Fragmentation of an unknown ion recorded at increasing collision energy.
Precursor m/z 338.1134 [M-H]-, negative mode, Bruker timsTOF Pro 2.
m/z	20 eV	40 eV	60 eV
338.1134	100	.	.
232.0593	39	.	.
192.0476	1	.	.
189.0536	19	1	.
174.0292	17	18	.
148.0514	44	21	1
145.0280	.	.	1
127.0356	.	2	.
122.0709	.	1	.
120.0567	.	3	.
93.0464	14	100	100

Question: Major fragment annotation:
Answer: 232.0593 C10H9F3NO2-; 189.0536 C9H8F3O-; 148.0514 C7H6N3O-
Question: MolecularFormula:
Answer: C16H16F3N3O2
Question: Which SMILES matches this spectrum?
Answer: COC(C(=O)N1CCc2nc[nH]c2C1)c1ccccc1C(F)(F)F
